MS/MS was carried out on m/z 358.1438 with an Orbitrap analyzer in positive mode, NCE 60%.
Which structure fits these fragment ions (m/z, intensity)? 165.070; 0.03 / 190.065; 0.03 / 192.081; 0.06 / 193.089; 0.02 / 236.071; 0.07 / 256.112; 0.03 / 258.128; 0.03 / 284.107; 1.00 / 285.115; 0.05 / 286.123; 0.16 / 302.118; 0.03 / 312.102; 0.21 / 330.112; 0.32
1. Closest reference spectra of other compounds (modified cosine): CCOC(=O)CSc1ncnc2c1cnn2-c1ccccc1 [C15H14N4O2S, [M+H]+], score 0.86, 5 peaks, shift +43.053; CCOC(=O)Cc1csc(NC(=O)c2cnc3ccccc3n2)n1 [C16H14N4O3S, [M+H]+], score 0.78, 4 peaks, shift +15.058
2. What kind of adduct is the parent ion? [M+H]+
3. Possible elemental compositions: C23H19NO3 (+0.1 ppm), C14H21FN5O3P (-0.2 ppm), C13H17F2N7O3 (+1.2 ppm), C20H20FNO4 (-3.1 ppm), C12H22ClF2N5O3 (-3.9 ppm); 36 CHNOPSFCl formulas within 5 ppm
4. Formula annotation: C23H19NO3
5. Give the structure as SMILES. CCOC(=O)Cc1cc(-c2ccccc2O)nc2ccc3ccccc3c12
